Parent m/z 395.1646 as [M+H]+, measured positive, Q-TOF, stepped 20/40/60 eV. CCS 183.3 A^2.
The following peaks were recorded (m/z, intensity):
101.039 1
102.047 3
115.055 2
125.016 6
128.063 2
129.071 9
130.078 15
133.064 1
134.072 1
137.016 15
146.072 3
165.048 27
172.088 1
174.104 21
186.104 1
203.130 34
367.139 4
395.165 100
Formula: C22H23ClN4O
Smiles: O=C(N1CCCC(c2nnc3ccccn23)C1)C1(c2cccc(Cl)c2)CCC1
